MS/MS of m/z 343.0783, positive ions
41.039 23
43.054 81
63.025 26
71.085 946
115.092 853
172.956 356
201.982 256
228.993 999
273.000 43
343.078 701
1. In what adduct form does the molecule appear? [M+H-H2O]+
2. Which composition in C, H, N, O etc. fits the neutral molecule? C14H19BCl2N2O4
3. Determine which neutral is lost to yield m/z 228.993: C5H11BO2
4. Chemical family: Benzene and substituted derivatives / Benzoic acids and derivatives
5. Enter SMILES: CC(C)CC(NC(=O)CNC(=O)c1cc(Cl)ccc1Cl)B(O)O
6. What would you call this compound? Ixazomib
7. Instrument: Orbitrap ID-X
8. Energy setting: NCE 20%
